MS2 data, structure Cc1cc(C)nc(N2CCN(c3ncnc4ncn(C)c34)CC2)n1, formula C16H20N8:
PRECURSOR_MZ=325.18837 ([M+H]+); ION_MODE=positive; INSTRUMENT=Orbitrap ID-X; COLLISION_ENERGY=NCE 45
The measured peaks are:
149.08218[7]
150.10255[22] [C8H12N3+]
176.09334[100] [C8H10N5+]
176.11836[91] [C10H14N3+]
325.18970[6] [C16H21N8+]
